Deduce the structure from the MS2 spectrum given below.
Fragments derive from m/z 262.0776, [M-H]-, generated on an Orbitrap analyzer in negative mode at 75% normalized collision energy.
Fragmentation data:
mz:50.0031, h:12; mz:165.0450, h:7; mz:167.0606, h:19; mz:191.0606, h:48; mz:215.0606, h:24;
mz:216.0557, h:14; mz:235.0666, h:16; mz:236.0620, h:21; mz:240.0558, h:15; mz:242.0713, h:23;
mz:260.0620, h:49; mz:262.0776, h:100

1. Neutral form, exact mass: 263.0859
2. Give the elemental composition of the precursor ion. C16H9FN3-
3. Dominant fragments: 242.0713 C16H8N3-; 167.0606 C11H7N2-; 165.0450 C11H5N2-
4. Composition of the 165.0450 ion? C11H5N2-
5. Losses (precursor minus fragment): FH (hydrogen fluoride) to 242.0713
6. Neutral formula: C16H10FN3
7. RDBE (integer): 13
8. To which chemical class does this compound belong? Pyridoindoles
9. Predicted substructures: benzene ring, pyridine, indole, aryl fluoride
10. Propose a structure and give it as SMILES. Fc1ccc(-c2ccc3c(c2)[nH]c2ccncc23)cn1
